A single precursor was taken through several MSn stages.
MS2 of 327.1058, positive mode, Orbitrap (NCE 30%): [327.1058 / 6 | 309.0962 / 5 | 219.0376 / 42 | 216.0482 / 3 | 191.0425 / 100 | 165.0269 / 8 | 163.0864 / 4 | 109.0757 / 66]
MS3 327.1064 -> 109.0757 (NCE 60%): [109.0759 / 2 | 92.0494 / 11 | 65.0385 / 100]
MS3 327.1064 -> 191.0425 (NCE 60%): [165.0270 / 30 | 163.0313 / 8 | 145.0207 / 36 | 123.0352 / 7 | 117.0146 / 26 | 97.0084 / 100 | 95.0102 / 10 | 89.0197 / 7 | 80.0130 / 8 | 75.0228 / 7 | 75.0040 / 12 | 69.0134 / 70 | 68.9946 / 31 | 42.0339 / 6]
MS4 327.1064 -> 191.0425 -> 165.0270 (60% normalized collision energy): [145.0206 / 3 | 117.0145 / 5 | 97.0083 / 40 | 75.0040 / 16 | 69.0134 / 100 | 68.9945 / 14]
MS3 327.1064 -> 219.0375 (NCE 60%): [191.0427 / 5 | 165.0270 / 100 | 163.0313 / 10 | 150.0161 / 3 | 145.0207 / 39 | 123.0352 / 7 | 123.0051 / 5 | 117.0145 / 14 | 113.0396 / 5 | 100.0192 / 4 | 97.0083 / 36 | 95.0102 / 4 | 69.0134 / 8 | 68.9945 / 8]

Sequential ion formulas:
C14H14F3N4O2+ -(C8H5F3N2O2)-> C6H9N2+
C14H14F3N4O2+ -(C7H8N2O)-> C7H6F3N2O+ -(C2H2)-> C5H4F3N2O+
C14H14F3N4O2+ -(C6H8N2)-> C8H6F3N2O2+
Adduct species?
[M+H]+
Write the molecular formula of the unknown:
C14H13F3N4O2
Assigned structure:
Cc1ccc(NC(=O)C(C)n2nc(C(F)(F)F)ccc2=O)nc1
